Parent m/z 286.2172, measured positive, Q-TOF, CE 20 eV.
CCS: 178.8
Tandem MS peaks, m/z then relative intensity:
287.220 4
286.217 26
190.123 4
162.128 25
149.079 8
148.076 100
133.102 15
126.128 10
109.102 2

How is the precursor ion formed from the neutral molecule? [M+H-H2O]+. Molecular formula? C19H29NO2. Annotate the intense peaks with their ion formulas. 162.128 C11H16N+, 148.076 C9H10NO+, 133.102 C10H13+. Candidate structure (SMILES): CC(C)c1cccc(CC(=O)NCC2(O)CCCC2(C)C)c1.
